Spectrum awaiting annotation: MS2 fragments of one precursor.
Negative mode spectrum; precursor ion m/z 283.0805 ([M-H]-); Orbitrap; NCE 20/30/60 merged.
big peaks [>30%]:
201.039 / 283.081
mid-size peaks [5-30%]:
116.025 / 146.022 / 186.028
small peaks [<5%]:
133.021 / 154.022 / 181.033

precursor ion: C12H10F3N4O-
formula: C12H11F3N4O
smiles: c12ccc(C(F)(F)F)nc1[nH]nc2NC(=O)C1CC1C
